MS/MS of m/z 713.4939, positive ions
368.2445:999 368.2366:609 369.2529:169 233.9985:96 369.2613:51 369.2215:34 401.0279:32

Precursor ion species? [2M+Na]+. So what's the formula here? C19H31N5O. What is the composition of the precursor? C38H62N10NaO2+. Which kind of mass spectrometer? Bruker timsTOF Pro 2. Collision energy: 20/40/60 eV combined.
